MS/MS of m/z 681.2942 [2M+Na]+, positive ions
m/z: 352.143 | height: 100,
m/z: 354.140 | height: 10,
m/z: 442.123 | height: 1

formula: C13H23N5O3S
precursor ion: C26H46N10NaO6S2+
instrument: Bruker timsTOF Pro 2
collision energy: 20 eV
ccs: 244.7
